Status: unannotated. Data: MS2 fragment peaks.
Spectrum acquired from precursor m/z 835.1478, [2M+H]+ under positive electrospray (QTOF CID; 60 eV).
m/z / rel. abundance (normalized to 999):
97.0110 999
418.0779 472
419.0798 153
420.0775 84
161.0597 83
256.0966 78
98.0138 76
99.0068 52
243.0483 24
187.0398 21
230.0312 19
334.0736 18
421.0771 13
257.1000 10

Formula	C20H19NO5S2
Rdbe	12
Smiles	Cc1ccc2c(=O)cc(C(=O)N(Cc3cccs3)C3CCS(=O)(=O)C3)oc2c1
